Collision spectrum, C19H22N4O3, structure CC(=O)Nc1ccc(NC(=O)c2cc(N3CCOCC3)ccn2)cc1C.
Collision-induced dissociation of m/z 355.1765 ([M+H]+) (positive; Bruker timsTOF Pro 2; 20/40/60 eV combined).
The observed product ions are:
strong [over 30%] at m/z 163.0872, 355.1768.
medium [5 to 30%] at m/z 92.0494, 106.0652, 119.0607, 132.0686, 135.0917, 147.0921, 337.1662.
weak [up to 5%] at m/z 77.0384, 78.0338, 79.0543, 80.0495, 91.0291, 93.0445, 107.0624, 133.0754, 137.0717, 181.0977.
CCS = 180.3
